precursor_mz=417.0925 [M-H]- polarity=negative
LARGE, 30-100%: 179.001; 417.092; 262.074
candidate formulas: C20H17ClF2N4O2 (-2.5 ppm), C14H21ClF6O5 (+3.8 ppm), C12H23F4O9P (-4.3 ppm), C15H15ClN10O3 (-4.6 ppm); 130 CHNOPSFCl formulas within 5 ppm
formula: C20H17ClF2N4O2
smiles: O=C(Nc1ccc(F)cc1F)N1CCC(n2cnc3cc(Cl)ccc3c2=O)CC1
name: 4-(7-CHLORO-4-OXO-3,4-DIHYDROQUINAZOLIN-3-YL)-N-(2,4-DIFLUOROPHENYL)PIPERIDINE-1-CARBOXAMIDE
instrument: Orbitrap ID-X
collision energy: 20% (normalized)
